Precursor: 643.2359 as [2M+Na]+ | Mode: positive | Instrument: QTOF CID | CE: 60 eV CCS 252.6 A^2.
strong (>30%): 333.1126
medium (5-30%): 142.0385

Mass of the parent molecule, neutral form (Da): 310.1230. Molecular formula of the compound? C17H15FN4O. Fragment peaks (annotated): 333.1126 C17H15FN4NaO+. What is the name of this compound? 3-(2-fluorophenyl)-1-{imidazo[1,2-a]pyrazine-8-carbonyl}pyrrolidine. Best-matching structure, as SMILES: n12ccnc(C(=O)N3CCC(c4ccccc4F)C3)c1ncc2.
